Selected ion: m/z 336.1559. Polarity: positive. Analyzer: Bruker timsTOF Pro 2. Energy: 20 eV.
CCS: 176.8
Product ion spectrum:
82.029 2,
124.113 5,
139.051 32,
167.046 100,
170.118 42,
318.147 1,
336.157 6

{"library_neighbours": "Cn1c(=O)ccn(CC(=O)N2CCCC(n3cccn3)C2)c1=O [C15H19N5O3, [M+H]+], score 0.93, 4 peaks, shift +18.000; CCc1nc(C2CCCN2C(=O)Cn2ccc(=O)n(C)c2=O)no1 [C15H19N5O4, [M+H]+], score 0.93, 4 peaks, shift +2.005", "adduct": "[M+H]+", "formula": "C16H21N3O5", "precursor_ion": "C16H22N3O5+", "fragments": "170.118 C9H16NO2+; 167.046 C7H7N2O3+; 139.051 C6H7N2O2+; 124.113 C8H14N+", "rdbe": "8", "smiles": "Cn1c(=O)ccn(CC(=O)N2C(C(=O)O)CC3CCCCC32)c1=O", "name": "1-[2-(3-methyl-2,4-dioxo-1,2,3,4-tetrahydropyrimidin-1-yl)acetyl]-octahydro-1H-indole-2-carboxylic acid"}
